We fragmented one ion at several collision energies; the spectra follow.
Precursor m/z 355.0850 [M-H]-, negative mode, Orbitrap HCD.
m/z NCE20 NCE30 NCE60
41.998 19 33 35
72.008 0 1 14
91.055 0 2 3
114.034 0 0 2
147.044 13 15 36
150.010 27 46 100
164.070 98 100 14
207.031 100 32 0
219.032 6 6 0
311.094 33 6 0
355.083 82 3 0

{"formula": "C19H17ClN2O3", "smiles": "O=C(Cn1ccc2ccc(Cl)cc21)NC(Cc1ccccc1)C(=O)O"}
